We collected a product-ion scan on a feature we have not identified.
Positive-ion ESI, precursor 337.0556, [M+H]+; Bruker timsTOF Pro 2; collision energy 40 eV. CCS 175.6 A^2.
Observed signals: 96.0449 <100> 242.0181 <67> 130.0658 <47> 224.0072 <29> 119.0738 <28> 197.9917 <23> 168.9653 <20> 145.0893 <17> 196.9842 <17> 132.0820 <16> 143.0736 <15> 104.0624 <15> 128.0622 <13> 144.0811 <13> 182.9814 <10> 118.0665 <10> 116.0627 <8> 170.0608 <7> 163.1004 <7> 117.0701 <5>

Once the [M+H]+ adduct is accounted for, M = 337.0556 - 1.0073 = 336.0483 Da.
The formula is C15H17BrN2O2 (+2.9 ppm, RDBE 8).
The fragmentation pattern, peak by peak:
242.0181 C10H13BrNO+, loss of C5H5NO
224.0072 C10H11BrN+, loss of C5H7NO2
197.9917 C8H9BrN+, loss of C7H9NO2
196.9842 C8H8BrN+, loss of C7H10NO2
168.9653 C7H6Br+, loss of C8H12N2O2
145.0893 C10H11N+, loss of C5H7BrNO2
132.0820 C9H10N+, loss of C6H8BrNO2
130.0658 C9H8N+, loss of C6H10BrNO2
96.0449 C5H6NO+, loss of C10H12BrNO
Which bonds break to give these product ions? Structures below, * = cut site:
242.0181 *N1CCOC(c2cccc(Br)c2)C1
168.9653 *C(*)c1cccc(Br)c1
96.0449 *Cc1cnoc1C
Match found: C15H17BrN2O2 / c1(Br)cccc(C2CN(Cc3cnoc3C)CCO2)c1
